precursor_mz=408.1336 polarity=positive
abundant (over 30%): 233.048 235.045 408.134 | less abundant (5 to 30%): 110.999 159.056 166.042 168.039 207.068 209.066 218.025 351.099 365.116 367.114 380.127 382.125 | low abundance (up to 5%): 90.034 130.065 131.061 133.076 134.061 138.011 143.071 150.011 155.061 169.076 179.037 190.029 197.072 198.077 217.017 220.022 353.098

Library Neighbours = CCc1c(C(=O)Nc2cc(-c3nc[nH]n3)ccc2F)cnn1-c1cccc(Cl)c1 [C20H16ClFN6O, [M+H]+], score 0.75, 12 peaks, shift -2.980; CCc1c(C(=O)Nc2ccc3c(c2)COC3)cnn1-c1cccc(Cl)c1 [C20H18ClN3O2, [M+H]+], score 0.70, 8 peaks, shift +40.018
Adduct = [M+H]+
Neutral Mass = 407.1261
Formula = C20H18ClN7O
Fragments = 233.048 C12H10ClN2O+, 217.017 C11H6ClN2O+, 207.068 C11H12ClN2+, 179.037 C9H8ClN2+, 169.076 C11H9N2+, 110.999 C6H4Cl+, 90.034 C6H4N+
Groups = amide, benzene ring, pyrazole, aryl chloride
Smiles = CCc1c(C(=O)Nc2cccc(-c3nnnn3C)c2)cnn1-c1cccc(Cl)c1
Instrument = Bruker timsTOF Pro 2
Collision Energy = 20/40/60 eV combined
Ccs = 203.2
